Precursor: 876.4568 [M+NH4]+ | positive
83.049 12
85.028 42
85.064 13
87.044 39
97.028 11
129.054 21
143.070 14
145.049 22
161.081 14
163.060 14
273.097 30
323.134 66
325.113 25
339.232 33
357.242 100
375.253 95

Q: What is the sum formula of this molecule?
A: C42H66O18
Q: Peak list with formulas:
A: 375.253 C23H35O4+; 357.242 C23H33O3+; 323.134 C13H23O9+
Q: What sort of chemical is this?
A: Steroids and steroid derivatives / Steroid lactones
Q: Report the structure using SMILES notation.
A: COC1CC(OC2CCC3(C)C(CCC4C3CCC3(C)C(C5=CC(=O)OC5)C(O)CC43O)C2)OC(C)C1OC1OC(COC2OC(CO)C(O)C(O)C2O)C(O)C(O)C1O
Q: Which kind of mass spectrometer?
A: Orbitrap ID-X
Q: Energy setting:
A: merged NCE 15/20/60
